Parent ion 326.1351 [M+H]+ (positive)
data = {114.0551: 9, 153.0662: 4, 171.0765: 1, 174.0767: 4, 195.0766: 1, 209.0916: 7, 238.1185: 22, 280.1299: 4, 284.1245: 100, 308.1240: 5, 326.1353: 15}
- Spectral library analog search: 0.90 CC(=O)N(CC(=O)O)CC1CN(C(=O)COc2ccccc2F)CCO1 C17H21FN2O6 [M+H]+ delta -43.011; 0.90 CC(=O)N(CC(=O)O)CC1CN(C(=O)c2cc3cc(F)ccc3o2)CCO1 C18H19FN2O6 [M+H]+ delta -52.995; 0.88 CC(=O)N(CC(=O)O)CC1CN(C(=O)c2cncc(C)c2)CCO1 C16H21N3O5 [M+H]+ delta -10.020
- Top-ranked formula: C14H19N3O6
- Formula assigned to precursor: C14H20N3O6+
- Annotated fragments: 284.1245 C12H18N3O5+, 238.1185 C11H16N3O3+, 114.0551 C5H8NO2+
- Write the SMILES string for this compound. CC(=O)N(CC(=O)O)CC1CN(C(=O)c2cc(C)no2)CCO1
- Name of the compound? 2-(N-{[4-(3-methyl-1,2-oxazole-5-carbonyl)morpholin-2-yl]methyl}acetamido)acetic acid
- Which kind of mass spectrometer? Bruker timsTOF Pro 2
- Energy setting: 20 eV
- Collision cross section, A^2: 171.1
